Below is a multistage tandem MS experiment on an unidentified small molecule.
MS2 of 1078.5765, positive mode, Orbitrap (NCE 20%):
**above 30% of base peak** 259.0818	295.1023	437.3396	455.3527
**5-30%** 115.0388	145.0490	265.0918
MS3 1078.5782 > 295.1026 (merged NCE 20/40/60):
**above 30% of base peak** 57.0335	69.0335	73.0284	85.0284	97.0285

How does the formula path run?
C52H88NO22+ -(C41H69NO13)-> C11H19O9+
ADDUCT	[M+NH4]+
FORMULA	C52H84O22
CLASS	Lipids and lipid-like molecules / Prenol lipids
SMILES	C1(O)CC2(C)C3(C)CCC4C(C)(C)C(OC5OCC(OC6OC(CO)C(O)C(O)C6OC6OCC(O)C(O)C6O)C(O)C5OC5OC(CO)C(O)C(O)C5O)CCC4(C)C3CCC23OCC12CCC(C)(C=O)CC23
NAME	Ardisiacrispin A
